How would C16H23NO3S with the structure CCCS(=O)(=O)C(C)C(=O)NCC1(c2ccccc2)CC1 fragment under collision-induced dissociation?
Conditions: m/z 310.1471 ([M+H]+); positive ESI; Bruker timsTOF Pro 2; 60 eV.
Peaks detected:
strong (>30%): 91.054 [C7H7+]
medium (5-30%): 103.055 [C8H7+] 115.054 [C9H7+] 116.062 [C9H8+] 128.063 [C10H8+] 129.070 [C10H9+] 131.086 [C10H11+] 132.082 [C9H10N+]
weak (<5%): 77.038 [C6H5+] 105.070 [C8H9+] 106.066 [C7H8N+] 118.065 [C8H8N+] 119.074 [C8H9N+] 127.054 [C10H7+] 148.113 [C10H14N+]
CCS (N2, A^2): 171.1
